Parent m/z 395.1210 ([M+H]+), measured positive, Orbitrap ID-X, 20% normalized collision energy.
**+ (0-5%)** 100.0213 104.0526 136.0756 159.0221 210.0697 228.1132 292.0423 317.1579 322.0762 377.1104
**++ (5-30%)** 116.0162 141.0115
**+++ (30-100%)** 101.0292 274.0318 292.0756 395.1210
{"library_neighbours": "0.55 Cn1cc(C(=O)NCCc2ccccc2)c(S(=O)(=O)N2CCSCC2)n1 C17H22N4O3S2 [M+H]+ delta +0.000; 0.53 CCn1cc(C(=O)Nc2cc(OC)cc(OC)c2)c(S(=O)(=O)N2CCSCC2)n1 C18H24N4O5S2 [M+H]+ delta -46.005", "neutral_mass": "394.1133", "formula": "C17H22N4O3S2", "smiles": "Cc1cc(C)cc(NC(=O)c2cn(C)nc2S(=O)(=O)N2CCSCC2)c1", "name": "N-(3,5-DIMETHYLPHENYL)-1-METHYL-3-(THIOMORPHOLINE-4-SULFONYL)-1H-PYRAZOLE-4-CARBOXAMIDE"}
